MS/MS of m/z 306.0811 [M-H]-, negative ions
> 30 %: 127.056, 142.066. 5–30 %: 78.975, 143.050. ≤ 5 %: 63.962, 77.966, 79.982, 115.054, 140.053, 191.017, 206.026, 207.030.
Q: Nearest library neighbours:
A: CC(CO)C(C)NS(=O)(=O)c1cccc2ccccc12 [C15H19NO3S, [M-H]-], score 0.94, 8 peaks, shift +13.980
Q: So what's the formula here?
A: C15H17NO4S
Q: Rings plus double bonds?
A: 8
Q: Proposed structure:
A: CC(C)C(NS(=O)(=O)c1ccc2ccccc2c1)C(=O)O
Q: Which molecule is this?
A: (2R)-3-methyl-2-(naphthalene-2-sulfonamido)butanoic acid
Q: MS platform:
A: Bruker timsTOF Pro 2
Q: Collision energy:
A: 60 eV
Q: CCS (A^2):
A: 170.7
